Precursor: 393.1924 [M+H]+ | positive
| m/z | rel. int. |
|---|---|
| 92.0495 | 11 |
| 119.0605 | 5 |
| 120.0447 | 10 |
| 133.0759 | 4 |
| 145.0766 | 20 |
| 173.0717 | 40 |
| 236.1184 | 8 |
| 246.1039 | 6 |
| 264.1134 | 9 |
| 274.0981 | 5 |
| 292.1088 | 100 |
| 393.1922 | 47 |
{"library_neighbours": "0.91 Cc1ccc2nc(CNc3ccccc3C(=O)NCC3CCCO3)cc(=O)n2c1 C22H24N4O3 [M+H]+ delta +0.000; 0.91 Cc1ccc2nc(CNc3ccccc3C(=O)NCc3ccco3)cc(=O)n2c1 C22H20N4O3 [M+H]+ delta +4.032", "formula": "C22H24N4O3", "smiles": "Cc1cccn2c(=O)cc(CNc3ccccc3C(=O)NCC3CCCO3)nc12", "instrument": "Bruker timsTOF Pro 2", "collision_energy": "20/40/60 eV combined", "ccs": "194.8"}
